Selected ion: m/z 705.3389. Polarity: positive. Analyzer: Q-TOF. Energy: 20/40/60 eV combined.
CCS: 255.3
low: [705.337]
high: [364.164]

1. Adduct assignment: [2M+Na]+
2. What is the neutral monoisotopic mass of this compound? 341.1739
3. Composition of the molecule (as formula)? C19H23N3O3
